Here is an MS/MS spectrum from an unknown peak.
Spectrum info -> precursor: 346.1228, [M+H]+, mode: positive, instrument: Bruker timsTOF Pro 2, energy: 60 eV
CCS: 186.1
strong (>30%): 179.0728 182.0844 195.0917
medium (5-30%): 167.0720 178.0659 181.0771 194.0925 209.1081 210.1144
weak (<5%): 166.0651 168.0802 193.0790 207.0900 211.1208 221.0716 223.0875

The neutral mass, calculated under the [M+H]+ assumption, is 346.1228 - 1.0073 = 345.1155 Da.
Formula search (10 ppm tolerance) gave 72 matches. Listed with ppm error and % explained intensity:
C15H13F2N7O +1.6 ppm, 100%
C17H19N3O3S +2.4 ppm, 100%
C11H20N7O2PS +5.3 ppm, 100%
NOTE: C17H19N3O3S and C15H13F2N7O tie on coverage -> reporting C17H19N3O3S (+2.4 ppm, RDBE 10)
Proposed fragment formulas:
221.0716 C14H9N2O+, loss of C3H11NO2S
209.1081 C14H13N2+, loss of C3H7NO3S
195.0917 C13H11N2+, loss of C4H9NO3S
181.0771 C12H9N2+, loss of C5H11NO3S
178.0659 C13H8N+, loss of C4H12N2O3S
166.0651 C12H8N+, loss of C5H12N2O3S
Give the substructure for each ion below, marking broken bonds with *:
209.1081 *Nc1ccc2c(c1)c1ccccc1n2CC
195.0917 *Cn1c2ccccc2c2cc(N*)ccc21
181.0771 *Nc1ccc2c(c1)c1ccccc1n2*
178.0659 *Cn1c2ccccc2c2cc(*)ccc21
Our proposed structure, CCn1c2ccccc2c2cc(NC(=O)CNS(C)(=O)=O)ccc21, matches the formula C17H19N3O3S.
